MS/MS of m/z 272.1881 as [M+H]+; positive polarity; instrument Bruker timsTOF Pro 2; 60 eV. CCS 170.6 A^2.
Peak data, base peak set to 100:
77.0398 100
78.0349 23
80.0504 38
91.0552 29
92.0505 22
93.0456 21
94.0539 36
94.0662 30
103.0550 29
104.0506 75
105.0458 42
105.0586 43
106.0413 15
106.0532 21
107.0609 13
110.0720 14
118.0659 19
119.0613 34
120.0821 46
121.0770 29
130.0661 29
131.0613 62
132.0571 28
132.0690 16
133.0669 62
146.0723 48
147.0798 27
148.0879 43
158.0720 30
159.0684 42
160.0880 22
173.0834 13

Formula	C15H21N5
Smiles	Cc1nccc(Nc2cnn(CC(C)C)c2C2CC2)n1
Name	N-[5-cyclopropyl-1-(2-methylpropyl)-1H-pyrazol-4-yl]-2-methylpyrimidin-4-amine
